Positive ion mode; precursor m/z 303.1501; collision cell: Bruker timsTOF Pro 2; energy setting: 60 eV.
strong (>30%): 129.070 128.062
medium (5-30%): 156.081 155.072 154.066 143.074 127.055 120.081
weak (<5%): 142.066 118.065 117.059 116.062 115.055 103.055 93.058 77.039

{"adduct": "[M+H]+", "formula": "C20H18N2O", "smiles": "O=C(CNc1cccc2ccccc12)N1CCc2ccccc21"}
